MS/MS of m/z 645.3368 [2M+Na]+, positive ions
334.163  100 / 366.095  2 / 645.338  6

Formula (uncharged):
C16H25NO5
Annotated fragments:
334.163 C16H25NNaO5+
MS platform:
Bruker timsTOF Pro 2
CE:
20 eV
Collision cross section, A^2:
249.1
